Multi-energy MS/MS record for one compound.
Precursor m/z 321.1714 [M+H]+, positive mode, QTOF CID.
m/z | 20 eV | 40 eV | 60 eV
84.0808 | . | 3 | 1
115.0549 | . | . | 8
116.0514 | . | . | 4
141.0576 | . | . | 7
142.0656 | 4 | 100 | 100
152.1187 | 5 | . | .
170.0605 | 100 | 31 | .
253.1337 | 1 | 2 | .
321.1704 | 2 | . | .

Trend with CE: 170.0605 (C11H8NO+) dominant early, 142.0656 (C10H8N+) dominant late.
fragments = 170.0605 C11H8NO+, 142.0656 C10H8N+
formula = C19H20N4O
smiles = O=C(Cc1cccc2cccnc12)N1CCCC1Cn1cccn1
